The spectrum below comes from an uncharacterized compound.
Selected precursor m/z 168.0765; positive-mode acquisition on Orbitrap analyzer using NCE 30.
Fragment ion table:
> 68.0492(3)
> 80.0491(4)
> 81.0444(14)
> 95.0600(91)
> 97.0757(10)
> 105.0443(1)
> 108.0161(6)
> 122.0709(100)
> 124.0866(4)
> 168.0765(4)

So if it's [M+H]+, the molecule itself is 168.0765 - 1.0073 = 167.0692 Da.
At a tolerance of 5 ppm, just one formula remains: C7H9N3O2, with -1.5 ppm error and an RDBE of 5.
Assigned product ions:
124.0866 C6H10N3+, loss of carbon dioxide (CO2)
122.0709 C6H8N3+, loss of formic acid (or H2O + CO) (CH2O2)
95.0600 C5H7N2+, loss of C2H3NO2
81.0444 C4H5N2+, loss of C3H5NO2
Give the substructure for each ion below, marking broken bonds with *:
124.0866 *c1cc(C)nc(NC)n1
122.0709 *c1cc(C)nc(NC)n1
95.0600 *c1cc(C)nc(*)n1
Identity: 6-Methyl-2-(methylamino)pyrimidine-4-carboxylic acid, C7H9N3O2, structure CNc1nc(C)cc(C(=O)O)n1.
